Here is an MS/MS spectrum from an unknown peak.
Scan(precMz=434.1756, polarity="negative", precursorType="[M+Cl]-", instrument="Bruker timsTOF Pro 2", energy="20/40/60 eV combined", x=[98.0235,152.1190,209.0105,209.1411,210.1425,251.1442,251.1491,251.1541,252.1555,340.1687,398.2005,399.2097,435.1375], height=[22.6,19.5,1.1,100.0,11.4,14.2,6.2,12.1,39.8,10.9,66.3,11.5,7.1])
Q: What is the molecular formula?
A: C21H26FN5O2
Q: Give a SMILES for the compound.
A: c1(F)ccc2c(CC(NC(C)=O)C(=O)Nc3cc(CC(C)(C)C)[nH]n3)c[nH]c2c1
